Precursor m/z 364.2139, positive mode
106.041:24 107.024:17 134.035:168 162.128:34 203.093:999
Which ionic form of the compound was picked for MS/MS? [M+H]+
What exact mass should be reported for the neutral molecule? 363.2059
Molecular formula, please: C21H25N5O
Which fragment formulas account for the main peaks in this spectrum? 203.093 C10H11N4O+, 162.128 C11H16N+
Which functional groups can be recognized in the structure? urea, benzene ring, pyridine
What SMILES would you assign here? CC(C)c1nnc2ccc(NC(=O)N3CCCc4ccccc4CC3)cn12
MS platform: Bruker timsTOF Pro 2
Which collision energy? 40 eV
CCS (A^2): 190.2
